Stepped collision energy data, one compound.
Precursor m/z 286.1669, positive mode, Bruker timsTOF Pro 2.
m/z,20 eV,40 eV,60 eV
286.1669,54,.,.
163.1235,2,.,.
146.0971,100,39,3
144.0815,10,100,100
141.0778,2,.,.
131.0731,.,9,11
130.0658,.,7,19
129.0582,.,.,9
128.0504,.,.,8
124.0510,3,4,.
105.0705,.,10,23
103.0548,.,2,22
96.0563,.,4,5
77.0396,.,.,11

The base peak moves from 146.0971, C10H12N+, at the lowest energy to 144.0815, C10H10N+, at the highest.
- What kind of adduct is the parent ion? [M+H]+
- Neutral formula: C15H19N5O
- Structure, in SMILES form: CN1Cc2ccccc2C(NC(=O)CCc2nnc[nH]2)C1
- Name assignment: N-(2-methyl-1,2,3,4-tetrahydroisoquinolin-4-yl)-3-(4H-1,2,4-triazol-3-yl)propanamide
